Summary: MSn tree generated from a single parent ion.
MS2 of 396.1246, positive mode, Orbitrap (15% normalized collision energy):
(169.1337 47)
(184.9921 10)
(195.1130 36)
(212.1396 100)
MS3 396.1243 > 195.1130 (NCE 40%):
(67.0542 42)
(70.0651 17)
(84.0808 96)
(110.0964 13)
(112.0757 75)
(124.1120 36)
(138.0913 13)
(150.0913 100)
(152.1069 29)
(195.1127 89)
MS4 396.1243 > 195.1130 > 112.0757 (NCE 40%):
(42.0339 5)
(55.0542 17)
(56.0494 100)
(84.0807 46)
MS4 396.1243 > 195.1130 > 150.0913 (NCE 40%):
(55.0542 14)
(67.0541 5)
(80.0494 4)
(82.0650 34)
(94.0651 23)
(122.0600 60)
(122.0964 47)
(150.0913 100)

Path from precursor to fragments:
C19H24Cl2N3O2+ -(C9H9Cl2N)-> C10H15N2O2+ -(C4H5NO)-> C6H10NO+
C19H24Cl2N3O2+ -(C9H9Cl2N)-> C10H15N2O2+ -(CH3NO)-> C9H12NO+
{"adduct": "[M+H]+", "formula": "C19H23Cl2N3O2", "smiles": "O=C1CC(C2CCCCN2C(=O)NC2CCc3c2ccc(Cl)c3Cl)CN1"}
